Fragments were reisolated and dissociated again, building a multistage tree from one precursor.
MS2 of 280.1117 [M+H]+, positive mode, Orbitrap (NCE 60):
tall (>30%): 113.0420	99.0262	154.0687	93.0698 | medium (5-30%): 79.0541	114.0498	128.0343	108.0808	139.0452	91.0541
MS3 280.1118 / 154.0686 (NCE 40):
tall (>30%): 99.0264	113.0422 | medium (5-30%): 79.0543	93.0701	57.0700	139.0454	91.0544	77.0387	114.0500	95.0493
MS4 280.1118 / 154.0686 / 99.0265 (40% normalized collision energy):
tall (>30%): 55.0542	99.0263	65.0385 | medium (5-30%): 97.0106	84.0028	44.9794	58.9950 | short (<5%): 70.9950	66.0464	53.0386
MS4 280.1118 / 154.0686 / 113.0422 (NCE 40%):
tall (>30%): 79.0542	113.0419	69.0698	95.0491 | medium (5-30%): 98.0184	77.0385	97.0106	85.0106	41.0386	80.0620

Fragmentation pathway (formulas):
C13H18N3O2S+, minus C5H6N2O2 gives C8H12NS+, minus C3H5N gives C5H7S+
C13H18N3O2S+, minus C5H6N2O2 gives C8H12NS+, minus C2H3N gives C6H9S+
- What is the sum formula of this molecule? C13H17N3O2S
- Predicted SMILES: CC(C)(C)c1csc(CNC(=O)c2ncoc2C)n1
